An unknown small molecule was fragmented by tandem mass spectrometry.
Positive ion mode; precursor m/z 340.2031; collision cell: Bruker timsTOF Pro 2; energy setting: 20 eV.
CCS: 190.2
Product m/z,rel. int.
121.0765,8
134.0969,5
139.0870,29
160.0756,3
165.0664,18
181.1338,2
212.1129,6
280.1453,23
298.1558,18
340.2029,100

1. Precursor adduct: [M+H]+
2. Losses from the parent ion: C3H6 (propene) to 298.1558
3. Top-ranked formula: C20H25N3O2
4. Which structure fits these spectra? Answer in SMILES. CC(C)n1nccc1C1OCCC1C(=O)Nc1ccc2c(c1)CCC2
